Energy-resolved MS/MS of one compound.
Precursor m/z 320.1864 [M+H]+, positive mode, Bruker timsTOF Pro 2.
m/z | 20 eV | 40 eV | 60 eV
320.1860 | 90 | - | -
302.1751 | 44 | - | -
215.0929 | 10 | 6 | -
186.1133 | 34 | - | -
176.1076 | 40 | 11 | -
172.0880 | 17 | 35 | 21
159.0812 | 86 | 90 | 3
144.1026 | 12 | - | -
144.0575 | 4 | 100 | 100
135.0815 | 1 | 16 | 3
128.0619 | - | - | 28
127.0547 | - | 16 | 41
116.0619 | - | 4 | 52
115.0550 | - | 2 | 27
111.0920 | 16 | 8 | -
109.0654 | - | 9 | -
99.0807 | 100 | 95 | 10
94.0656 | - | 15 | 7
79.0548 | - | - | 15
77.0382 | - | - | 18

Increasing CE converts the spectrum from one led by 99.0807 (C6H11O+) to one led by 144.0575 (C10H8O+).
- Key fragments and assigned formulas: 302.1751 C18H24NO3+; 186.1133 C9H16NO3+; 176.1076 C11H14NO+; 159.0812 C11H11O+; 144.1026 C7H14NO2+; 144.0575 C10H8O+; 135.0815 C9H11O+; 128.0619 C10H8+
- What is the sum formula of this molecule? C18H25NO4
- SMILES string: COc1cccc(C2CC(O)CN2C(=O)C2OC(C)CC2C)c1
